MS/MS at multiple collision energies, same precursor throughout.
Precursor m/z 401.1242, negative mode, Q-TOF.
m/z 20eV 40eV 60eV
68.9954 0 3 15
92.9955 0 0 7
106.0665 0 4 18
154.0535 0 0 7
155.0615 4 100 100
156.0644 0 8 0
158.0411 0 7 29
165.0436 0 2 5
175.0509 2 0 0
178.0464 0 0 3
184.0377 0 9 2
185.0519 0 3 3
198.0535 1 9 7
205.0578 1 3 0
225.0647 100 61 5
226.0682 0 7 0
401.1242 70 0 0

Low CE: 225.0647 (C11H8F3N2-) most intense. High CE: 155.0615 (C10H7N2-) most intense.
ADDUCT	[M-H]-
FORMULA	C20H17F3N4O2
SMILES	Cc1ccccc1-n1ncc(C(=O)Nc2ccc(CC(N)=O)cc2)c1C(F)(F)F
